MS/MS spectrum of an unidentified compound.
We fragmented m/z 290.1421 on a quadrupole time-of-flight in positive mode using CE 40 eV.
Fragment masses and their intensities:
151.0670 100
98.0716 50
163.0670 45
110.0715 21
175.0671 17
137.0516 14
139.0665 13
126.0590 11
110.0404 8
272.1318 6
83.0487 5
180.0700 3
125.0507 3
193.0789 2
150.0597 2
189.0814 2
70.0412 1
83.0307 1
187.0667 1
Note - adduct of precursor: [M+H]+. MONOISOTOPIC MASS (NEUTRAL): 289.1339. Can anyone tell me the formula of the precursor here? C14H17FN5O+. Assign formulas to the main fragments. 175.0671 C10H8FN2+, 163.0670 C9H8FN2+, 151.0670 C8H8FN2+, 110.0715 C5H8N3+, 98.0716 C4H8N3+. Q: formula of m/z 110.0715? C5H8N3+. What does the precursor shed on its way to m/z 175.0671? C4H9N3O. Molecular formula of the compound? C14H16FN5O. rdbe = 9. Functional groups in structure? lactam, aniline nitrogen, benzene ring, aryl fluoride. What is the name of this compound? 5-[(5-ethyl-1H-1,2,4-triazol-3-yl)methyl]-8-fluoro-2,3,4,5-tetrahydro-1H-1,5-benzodiazepin-2-one. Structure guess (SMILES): n1c(CN2CCC(=O)Nc3cc(F)ccc32)n[nH]c1CC.
